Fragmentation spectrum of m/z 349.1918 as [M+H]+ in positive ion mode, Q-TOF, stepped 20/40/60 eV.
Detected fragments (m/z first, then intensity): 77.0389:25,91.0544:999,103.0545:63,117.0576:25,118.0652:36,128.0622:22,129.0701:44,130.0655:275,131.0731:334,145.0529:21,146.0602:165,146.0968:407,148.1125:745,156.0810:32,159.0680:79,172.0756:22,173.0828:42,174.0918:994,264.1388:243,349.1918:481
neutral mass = 348.1838
precursor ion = C22H25N2O2+
fragments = 174.0918 C11H12NO+; 148.1125 C10H14N+; 91.0544 C7H7+
diagnostic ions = 130.0655 = indolylmethyl (quinolinium), 91.0544 = benzyl/tropylium
formula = C22H24N2O2
rdbe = 12
groups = amide; benzene ring; indole
smiles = c1cccc(CN(C(=O)Cc2c[nH]c3cccc(OCC)c23)C2CC2)c1
